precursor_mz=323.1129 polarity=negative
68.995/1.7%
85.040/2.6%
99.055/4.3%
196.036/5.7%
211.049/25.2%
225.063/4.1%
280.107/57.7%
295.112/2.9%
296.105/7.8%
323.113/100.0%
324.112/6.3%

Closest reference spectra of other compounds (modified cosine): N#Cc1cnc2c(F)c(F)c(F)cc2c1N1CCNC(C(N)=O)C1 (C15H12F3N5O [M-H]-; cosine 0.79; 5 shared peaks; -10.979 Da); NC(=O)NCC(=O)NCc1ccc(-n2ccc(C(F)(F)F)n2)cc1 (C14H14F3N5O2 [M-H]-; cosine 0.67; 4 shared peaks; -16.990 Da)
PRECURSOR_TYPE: [M-H]-
Possible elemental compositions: C17H19ClF2N2 (-0.9 ppm), C15H15F3N4O (+1.2 ppm), C10H16N10OS (-8.5 ppm); 56 CHNOPSFCl formulas within 10 ppm
What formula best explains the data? C15H15F3N4O
Note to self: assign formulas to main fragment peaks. 296.105 C14H13F3N3O-; 280.107 C14H13F3N3-; 211.049 C10H6F3N2-
Can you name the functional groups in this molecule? amide, secondary amine, benzene ring, pyridine, piperazine, trifluoromethyl
2D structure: NC(=O)C1CN(c2cc(C(F)(F)F)nc3ccccc23)CCN1
Name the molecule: 4-[2-(trifluoromethyl)quinolin-4-yl]piperazine-2-carboxamide
Instrument: Bruker timsTOF Pro 2
Which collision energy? 20/40/60 eV combined
CCS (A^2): 170.6
